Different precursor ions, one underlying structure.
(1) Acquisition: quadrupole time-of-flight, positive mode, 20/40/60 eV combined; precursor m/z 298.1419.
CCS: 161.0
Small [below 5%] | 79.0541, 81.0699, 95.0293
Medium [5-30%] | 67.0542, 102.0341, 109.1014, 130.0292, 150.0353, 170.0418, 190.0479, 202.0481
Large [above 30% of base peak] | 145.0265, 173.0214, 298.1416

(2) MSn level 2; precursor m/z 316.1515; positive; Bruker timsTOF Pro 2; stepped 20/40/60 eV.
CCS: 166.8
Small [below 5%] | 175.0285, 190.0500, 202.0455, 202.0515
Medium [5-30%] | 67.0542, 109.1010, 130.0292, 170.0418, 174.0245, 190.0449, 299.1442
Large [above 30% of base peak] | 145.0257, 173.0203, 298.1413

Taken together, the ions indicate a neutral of 315.1452 from 298.1419 as [M+H-H2O]+, 315.1442 from 316.1515 as [M+H]+.
Formula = C16H20F3NO2
Fragments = from the [M+H-H2O]+ precursor, 190.0479 C8H7F3NO+; 173.0214 C8H4F3O+; 145.0265 C7H4F3+; 130.0292 C8H4NO+; 109.1014 C8H13+
Smiles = O=C(NCC1(O)CCCCCC1)c1ccccc1C(F)(F)F
